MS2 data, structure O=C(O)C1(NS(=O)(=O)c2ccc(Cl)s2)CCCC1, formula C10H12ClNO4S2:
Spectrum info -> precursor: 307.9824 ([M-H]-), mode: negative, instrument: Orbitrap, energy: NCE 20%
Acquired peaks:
**TALL** 180.919; 195.929; 307.982
**MEDIUM** 116.957
